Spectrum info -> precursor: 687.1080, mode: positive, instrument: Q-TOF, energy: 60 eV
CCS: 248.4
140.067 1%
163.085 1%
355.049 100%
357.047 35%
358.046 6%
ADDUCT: [2M+Na]+
NEUTRAL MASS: 332.0598
FORMULA: C13H17ClN2O4S
RDBE: 6
SMILES: c1c(Cl)cccc1S(=O)(=O)NCCNC(=O)C1CCCO1
